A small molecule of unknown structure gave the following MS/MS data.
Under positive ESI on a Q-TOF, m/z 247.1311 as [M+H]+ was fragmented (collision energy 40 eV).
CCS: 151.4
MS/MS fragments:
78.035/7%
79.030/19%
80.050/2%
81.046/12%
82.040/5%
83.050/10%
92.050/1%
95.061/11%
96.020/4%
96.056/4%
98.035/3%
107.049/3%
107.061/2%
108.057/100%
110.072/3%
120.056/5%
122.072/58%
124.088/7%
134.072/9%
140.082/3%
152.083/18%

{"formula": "C11H14N6O", "smiles": "c1cnc(NCC2CCOC2c2ncn[nH]2)cn1"}
